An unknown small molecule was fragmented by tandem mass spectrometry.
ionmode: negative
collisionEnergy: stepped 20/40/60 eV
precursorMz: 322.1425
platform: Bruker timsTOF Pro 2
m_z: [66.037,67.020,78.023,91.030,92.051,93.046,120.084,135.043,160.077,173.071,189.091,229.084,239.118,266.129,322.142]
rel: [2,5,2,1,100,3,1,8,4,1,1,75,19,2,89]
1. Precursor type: [M-H]-
2. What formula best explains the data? C16H17N7O
3. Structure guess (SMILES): O=C(Nc1ccccc1)C1CCCN(c2ccc3nnnn3n2)C1
4. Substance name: N-phenyl-1-{[1,2,3,4]tetrazolo[1,5-b]pyridazin-6-yl}piperidine-3-carboxamide
